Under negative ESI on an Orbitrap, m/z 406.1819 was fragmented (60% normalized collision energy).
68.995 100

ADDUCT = [M+Cl]-
FORMULA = C20H26FN5O
